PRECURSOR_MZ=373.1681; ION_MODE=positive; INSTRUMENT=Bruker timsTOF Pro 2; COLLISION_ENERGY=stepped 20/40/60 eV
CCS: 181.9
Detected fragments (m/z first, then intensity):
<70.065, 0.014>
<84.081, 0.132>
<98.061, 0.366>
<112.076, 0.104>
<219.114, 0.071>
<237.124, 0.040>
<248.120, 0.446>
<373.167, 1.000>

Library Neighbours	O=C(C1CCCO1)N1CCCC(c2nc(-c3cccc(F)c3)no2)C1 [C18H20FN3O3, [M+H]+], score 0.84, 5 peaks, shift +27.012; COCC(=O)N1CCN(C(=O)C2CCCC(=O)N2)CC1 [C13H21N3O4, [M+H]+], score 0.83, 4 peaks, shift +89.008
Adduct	[M+H]+
Neutral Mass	372.1598
Formula	C19H21FN4O3
Fragments	248.120 C13H15FN3O+, 112.076 C6H10NO+, 98.061 C5H8NO+, 84.081 C5H10N+
Rdbe	11
Name	(6R)-6-{3-[3-(4-fluorophenyl)-1,2,4-oxadiazol-5-yl]piperidine-1-carbonyl}piperidin-2-one
Smiles	N1(C(=O)C2CCCC(=O)N2)CCCC(c2nc(-c3ccc(F)cc3)no2)C1
